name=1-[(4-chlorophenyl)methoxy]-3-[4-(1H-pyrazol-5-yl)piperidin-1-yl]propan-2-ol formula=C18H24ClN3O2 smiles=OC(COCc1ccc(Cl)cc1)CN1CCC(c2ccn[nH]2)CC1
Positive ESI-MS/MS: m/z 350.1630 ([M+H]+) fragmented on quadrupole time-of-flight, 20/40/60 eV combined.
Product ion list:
Abundant: [125.0157, 350.1634]
Less abundant: [89.0389, 121.0765, 164.1187, 224.1396]
Low abundance: [94.0653, 99.0000, 190.1346, 208.1445]
